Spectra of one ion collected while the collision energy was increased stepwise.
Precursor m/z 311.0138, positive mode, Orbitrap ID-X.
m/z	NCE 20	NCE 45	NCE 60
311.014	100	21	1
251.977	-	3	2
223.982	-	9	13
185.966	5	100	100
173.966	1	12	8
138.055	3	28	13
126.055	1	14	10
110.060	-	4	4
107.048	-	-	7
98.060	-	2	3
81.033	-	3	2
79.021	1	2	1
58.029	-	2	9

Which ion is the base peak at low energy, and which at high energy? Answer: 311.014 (C11H12BrN4O2+) and 185.966 (C5H5BrN3+), respectively.
Which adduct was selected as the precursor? [M+H]+
Base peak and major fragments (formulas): 223.982 C8H7BrN3+, 185.966 C5H5BrN3+, 173.966 C4H5BrN3+, 138.055 C7H8NO2+, 126.055 C6H8NO2+
Empirical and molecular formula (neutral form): C11H11BrN4O2
What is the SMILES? CN1C(=O)C2CN(c3ncc(Br)cn3)CC2C1=O
